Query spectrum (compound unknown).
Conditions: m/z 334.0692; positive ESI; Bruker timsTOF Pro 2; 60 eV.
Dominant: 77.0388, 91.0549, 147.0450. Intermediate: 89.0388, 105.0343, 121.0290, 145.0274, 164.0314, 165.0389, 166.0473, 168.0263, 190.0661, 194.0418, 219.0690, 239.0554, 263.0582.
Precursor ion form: [M+H]+
Candidate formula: C17H10F3NO3
What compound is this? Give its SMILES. O=C(Nc1cccc(C(F)(F)F)c1)c1cc(=O)c2ccccc2o1
